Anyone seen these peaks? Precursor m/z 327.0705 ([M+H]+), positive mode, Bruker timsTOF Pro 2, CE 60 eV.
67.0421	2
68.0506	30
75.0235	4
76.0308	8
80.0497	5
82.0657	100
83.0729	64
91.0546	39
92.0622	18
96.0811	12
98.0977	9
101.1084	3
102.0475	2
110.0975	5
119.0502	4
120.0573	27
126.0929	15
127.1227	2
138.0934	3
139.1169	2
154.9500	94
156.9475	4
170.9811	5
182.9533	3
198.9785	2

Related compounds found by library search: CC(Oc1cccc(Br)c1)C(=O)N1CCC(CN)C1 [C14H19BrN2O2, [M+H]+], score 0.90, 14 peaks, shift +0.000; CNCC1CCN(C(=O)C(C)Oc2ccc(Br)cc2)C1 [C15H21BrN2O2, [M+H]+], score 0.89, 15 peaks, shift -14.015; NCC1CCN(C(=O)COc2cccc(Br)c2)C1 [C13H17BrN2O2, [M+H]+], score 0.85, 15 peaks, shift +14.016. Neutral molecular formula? C14H19BrN2O2. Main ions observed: 154.9500 C6H4Br+, 83.0729 C5H9N+, 82.0657 C5H8N+. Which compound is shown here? 1-[3-(aminomethyl)pyrrolidin-1-yl]-2-(4-bromophenoxy)propan-1-one. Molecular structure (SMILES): O(c1ccc(Br)cc1)C(C)C(=O)N1CCC(CN)C1.
